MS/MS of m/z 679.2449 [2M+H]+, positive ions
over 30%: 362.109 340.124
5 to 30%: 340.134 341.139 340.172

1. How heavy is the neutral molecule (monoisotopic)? 339.1195
2. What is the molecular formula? C16H16F3N3O2
3. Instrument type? Bruker timsTOF Pro 2
4. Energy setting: 20 eV
5. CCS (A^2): 232.9
